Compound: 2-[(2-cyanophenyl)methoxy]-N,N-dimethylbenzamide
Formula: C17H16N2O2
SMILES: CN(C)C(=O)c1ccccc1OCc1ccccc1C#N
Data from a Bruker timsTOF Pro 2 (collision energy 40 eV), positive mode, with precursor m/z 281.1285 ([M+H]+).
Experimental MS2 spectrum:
mz 89.039 intens 13, mz 116.050 intens 100, mz 121.029 intens 2, mz 168.081 intens 10, mz 180.082 intens 7, mz 208.077 intens 2, mz 236.072 intens 3
